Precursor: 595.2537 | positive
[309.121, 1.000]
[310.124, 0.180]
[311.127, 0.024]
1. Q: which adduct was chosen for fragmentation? [2M+Na]+
2. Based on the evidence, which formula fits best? C16H18N2O3
3. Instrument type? Bruker timsTOF Pro 2
4. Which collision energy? 20/40/60 eV combined
5. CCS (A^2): 263.5
